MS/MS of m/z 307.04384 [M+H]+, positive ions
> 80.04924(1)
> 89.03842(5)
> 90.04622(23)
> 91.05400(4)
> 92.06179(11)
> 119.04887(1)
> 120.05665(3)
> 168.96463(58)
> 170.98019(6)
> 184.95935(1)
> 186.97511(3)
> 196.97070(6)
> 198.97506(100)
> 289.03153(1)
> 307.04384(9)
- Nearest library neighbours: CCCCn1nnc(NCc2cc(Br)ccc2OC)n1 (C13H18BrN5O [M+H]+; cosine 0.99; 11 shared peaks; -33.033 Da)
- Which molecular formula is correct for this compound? C14H15BrN2O
- Which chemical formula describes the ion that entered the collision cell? C14H16BrN2O+
- Double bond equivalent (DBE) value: 8
- 2D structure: c1c(Br)ccc(OC)c1CNCc1ccncc1
- Library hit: 1-(5-bromo-2-methoxyphenyl)-N-(pyridin-4-ylmethyl)methanamine
- Which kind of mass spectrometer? Orbitrap ID-X
- CE: merged NCE 20/30/60
